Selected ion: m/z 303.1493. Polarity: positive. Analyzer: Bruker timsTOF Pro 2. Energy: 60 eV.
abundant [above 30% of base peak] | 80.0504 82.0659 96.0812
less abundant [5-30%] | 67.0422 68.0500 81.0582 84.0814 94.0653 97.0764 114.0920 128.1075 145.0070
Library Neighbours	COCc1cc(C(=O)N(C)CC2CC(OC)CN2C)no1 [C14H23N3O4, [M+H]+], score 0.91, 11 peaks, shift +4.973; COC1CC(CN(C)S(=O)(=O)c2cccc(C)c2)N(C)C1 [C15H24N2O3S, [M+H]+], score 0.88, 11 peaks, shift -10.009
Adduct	[M+H]+
Neutral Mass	302.1413
Candidate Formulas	C7H17F3N8O2 (-2.1 ppm), C12H22N4O3S (+2.5 ppm), C8H21F2N6O2P (-3.8 ppm), C10H19FN8S (-5.7 ppm); 31 CHNOPSFCl formulas within 10 ppm
Formula	C12H22N4O3S
Smiles	COC1CC(CN(C)S(=O)(=O)c2cnn(C)c2)N(C)C1
